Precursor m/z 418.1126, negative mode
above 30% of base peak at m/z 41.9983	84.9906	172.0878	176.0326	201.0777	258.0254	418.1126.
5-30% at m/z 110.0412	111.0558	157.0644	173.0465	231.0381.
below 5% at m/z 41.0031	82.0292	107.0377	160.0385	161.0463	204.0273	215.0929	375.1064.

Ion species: [M-H]-. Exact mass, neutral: 419.1205. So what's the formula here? C19H16F3N5O3. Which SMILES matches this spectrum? O=C(Cn1nc(-c2cccnc2)n(C2CC2)c1=O)Nc1ccc(OC(F)(F)F)cc1. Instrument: Orbitrap ID-X, MSn scans merged into one pseudo-MS2. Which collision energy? NCE 20/40/45/60 merged.
